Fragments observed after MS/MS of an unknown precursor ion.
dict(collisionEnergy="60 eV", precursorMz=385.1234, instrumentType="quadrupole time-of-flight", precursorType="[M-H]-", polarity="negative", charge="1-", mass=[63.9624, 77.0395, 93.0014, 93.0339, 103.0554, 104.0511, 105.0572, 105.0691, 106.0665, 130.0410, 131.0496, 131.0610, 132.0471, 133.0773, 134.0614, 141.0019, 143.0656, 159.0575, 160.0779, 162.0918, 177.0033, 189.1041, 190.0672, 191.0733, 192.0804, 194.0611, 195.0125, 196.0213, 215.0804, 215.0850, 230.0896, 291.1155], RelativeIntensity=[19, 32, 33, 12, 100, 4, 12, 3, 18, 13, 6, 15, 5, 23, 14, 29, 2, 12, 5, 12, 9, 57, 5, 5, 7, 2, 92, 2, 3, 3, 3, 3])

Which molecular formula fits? C20H22N2O4S. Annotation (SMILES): CCS(=O)(=O)c1ccccc1C(=O)Nc1cc(C(=O)NC2CC2)ccc1C.
